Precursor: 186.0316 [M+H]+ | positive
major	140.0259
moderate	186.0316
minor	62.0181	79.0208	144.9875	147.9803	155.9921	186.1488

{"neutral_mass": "185.0244", "candidate_formulas": "C8H8ClNO2 (-0.2 ppm), C7H8NO3P (+0.8 ppm), C6H4FN3O3 (+3.5 ppm), C3H9Cl2N5 (+4.4 ppm); 5 CHNOPSFCl formulas within 5 ppm", "formula": "C8H8ClNO2", "fragments": "140.0259 C7H7ClN+", "smiles": "O=C(O)CNc1ccccc1Cl", "name": "2-[(2-chlorophenyl)amino]acetic acid", "instrument": "Orbitrap ID-X", "collision_energy": "15% (normalized)"}
